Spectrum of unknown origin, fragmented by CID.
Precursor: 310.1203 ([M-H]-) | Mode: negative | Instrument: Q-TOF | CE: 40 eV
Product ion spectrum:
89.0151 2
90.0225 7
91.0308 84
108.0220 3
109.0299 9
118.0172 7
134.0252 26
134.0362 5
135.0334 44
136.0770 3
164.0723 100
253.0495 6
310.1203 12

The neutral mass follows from [M-H]- as 310.1203 + 1.0073 = 311.1276 Da.
10 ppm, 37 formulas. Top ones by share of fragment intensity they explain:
C14H18FN3O4 -1.8 ppm, 98%
C17H17N3O3 +1.9 ppm, 100%
C12H18ClN7O +4.6 ppm, 100%
C10H14FN9O2 +6.8 ppm, 100%
Candidate C17H17N3O3 preferred (+1.9 ppm, RDBE 11); candidates such as C12H18ClN7O achieve the same coverage only with more heteroatom kinds.
The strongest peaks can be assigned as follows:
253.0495 C13H7N3O3-, loss of C4H9
164.0723 C9H10NO2-, loss of C8H6N2O
134.0362 C6H4N3O-, loss of C11H12O2
118.0172 C6H2N2O-, loss of C11H14NO2
109.0299 C6H5O2-, loss of C11H11N3O
91.0308 C5H3N2-, loss of C12H13NO3
90.0225 C5H2N2-, loss of C12H14NO3
Substructure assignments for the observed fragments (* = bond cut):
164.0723 *NC(*)c1ccc2c(c1)OCCO2
134.0362 *NC(=O)c1ccc(C#N)[nH]1
118.0172 *C(=O)c1ccc(C#N)[nH]1
91.0308 *c1ccc(C#N)[nH]1
So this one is 5-cyano-N-[1-(2,3-dihydro-1,4-benzodioxin-6-yl)propyl]-1H-pyrrole-2-carboxamide, C17H17N3O3, with SMILES CCC(NC(=O)c1ccc(C#N)[nH]1)c1ccc2c(c1)OCCO2.
